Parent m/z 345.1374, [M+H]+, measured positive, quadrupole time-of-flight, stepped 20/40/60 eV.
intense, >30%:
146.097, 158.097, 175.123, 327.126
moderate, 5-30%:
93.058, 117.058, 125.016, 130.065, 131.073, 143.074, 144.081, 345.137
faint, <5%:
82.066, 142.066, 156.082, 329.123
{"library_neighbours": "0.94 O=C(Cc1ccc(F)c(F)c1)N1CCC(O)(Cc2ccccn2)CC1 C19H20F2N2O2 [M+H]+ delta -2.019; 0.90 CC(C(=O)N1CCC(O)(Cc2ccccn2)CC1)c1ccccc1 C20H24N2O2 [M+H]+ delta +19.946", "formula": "C19H21ClN2O2", "precursor_ion": "C19H22ClN2O2+", "smiles": "C(c1ccccn1)C1(O)CCN(C(=O)Cc2ccc(Cl)cc2)CC1"}
